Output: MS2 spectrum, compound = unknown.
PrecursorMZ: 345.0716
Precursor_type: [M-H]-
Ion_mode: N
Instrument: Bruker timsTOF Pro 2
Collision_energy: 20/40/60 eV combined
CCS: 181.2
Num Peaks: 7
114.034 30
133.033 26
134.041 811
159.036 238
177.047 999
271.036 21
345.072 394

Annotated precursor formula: C17H14FN2O3S-
What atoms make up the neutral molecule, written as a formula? C17H15FN2O3S
Write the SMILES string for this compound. COC(=O)CC(NC(=O)c1c[nH]c2ccc(F)cc12)c1cccs1
